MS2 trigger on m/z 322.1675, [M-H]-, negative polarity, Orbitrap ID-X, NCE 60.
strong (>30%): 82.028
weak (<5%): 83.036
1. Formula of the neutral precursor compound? C18H21N5O
2. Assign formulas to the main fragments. 82.028 C2H2N4-
3. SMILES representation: CCOc1ccc(CNc2ccc(CNc3ncn[nH]3)cc2)cc1
4. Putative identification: N-{4-[(4-ethoxybenzyl)amino]benzyl}-1H-1,2,4-triazol-5-amine
